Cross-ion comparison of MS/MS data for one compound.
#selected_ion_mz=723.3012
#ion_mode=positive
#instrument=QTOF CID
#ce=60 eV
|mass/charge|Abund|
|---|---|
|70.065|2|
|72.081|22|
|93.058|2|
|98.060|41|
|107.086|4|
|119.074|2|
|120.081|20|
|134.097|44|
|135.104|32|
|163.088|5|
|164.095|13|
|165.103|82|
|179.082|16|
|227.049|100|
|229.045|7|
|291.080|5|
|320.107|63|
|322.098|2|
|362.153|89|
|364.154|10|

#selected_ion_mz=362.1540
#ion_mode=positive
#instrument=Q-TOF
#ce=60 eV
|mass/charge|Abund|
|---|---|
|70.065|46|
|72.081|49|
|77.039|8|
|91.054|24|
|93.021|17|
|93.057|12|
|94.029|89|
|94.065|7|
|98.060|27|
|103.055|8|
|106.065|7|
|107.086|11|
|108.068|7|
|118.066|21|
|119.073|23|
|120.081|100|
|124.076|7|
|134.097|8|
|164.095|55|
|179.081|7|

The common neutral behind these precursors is 361.1470 from 723.3012 as [2M+H]+; 361.1467 from 362.1540 as [M+H]+.
{"formula": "C18H23N3O3S", "fragments": "from the [2M+H]+ precursor, 362.153 C18H24N3O3S+, 320.107 C15H18N3O3S+, 165.103 C9H13N2O+, 134.097 C9H12N+, 98.060 C5H8NO+", "smiles": "CC(C)c1ccc(NS(=O)(=O)c2c[nH]c(C(=O)N3CCCC3)c2)cc1"}
